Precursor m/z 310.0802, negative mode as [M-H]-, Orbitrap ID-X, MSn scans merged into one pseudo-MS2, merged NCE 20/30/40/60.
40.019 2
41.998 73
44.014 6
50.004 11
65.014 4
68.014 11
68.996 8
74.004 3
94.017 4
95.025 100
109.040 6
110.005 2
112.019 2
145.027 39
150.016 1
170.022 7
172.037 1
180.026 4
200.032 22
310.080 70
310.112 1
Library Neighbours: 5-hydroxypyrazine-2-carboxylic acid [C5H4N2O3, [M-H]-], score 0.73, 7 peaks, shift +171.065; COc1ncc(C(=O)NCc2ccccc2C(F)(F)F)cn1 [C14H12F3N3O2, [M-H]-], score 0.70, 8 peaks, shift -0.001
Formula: C14H12F3N3O2
Diagnostic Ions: 41.998 = cyanate
Groups: amide, methoxy, benzene ring, pyrimidine, trifluoromethyl
Smiles: c1cc(C(F)(F)F)ccc1CNC(=O)c1cnc(OC)nc1
Name: 2-METHOXY-N-{[4-(TRIFLUOROMETHYL)PHENYL]METHYL}PYRIMIDINE-5-CARBOXAMIDE
